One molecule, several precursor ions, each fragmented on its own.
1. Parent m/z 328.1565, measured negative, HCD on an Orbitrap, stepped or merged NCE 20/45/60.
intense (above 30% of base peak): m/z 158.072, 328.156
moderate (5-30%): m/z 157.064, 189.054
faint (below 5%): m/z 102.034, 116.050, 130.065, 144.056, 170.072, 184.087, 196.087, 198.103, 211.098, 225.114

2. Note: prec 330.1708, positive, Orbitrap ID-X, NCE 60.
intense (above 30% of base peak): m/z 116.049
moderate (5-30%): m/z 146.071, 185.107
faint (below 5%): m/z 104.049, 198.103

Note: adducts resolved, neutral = 329.1638 from 328.1565 as [M-H]-; 329.1635 from 330.1708 as [M+H]+.
Formula: C20H19N5
Fragments: from the [M-H]- precursor, 170.072 C10H8N3-, 158.072 C9H8N3-, 157.064 C9H7N3-, 116.050 C8H6N-, 102.034 C7H4N-
Smiles: N#Cc1ccc(CN2CCCC2c2nc(-c3ccccc3)n[nH]2)cc1
